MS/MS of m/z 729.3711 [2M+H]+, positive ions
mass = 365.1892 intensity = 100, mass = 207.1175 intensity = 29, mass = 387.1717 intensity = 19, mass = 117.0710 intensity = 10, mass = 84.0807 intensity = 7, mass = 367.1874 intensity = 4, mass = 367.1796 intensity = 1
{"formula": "C19H28N2O3S", "fragments": "365.1892 C19H29N2O3S+, 117.0710 C9H9+, 84.0807 C5H10N+", "smiles": "CCCS(=O)(=O)NC1CCN(C(=O)CC2CCc3ccccc32)CC1", "name": "N-{1-[2-(2,3-dihydro-1H-inden-1-yl)acetyl]piperidin-4-yl}propane-1-sulfonamide", "instrument": "Bruker timsTOF Pro 2", "collision_energy": "stepped 20/40/60 eV", "ccs": "265.4"}
